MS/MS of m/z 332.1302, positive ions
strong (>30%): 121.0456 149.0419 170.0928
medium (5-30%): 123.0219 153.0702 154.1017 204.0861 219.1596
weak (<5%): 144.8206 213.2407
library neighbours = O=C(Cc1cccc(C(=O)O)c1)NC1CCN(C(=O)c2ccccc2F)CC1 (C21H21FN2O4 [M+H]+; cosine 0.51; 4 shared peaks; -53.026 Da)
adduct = [M+Na]+
candidate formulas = C16H23NO3S (+3.6 ppm), C14H20FN5S (-4.4 ppm), C15H26Cl2FN (-5.4 ppm); 24 CHNOPSFCl formulas within 10 ppm
formula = C16H23NO3S
smiles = CC(C)(C)S(=O)(=O)CC(=O)N1CCCC1c1ccccc1
instrument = Bruker timsTOF Pro 2
collision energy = 40 eV
ccs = 176.9
